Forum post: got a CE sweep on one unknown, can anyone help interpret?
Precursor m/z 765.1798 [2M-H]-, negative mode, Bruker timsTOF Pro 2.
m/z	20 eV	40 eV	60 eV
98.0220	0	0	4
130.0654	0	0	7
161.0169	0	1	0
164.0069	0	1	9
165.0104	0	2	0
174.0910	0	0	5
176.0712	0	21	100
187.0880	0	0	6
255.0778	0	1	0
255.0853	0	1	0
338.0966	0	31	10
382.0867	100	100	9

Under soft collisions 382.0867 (C19H16N3O4S-) leads; under hard collisions 176.0712 (C10H10NO2-) leads.
1. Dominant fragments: 382.0867 C19H16N3O4S-; 338.0966 C18H16N3O2S-; 176.0712 C10H10NO2-
2. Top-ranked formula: C19H17N3O4S
3. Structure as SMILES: O=C(O)C1Cc2ccccc2CN1C(=O)CCc1nc(-c2ccsc2)no1
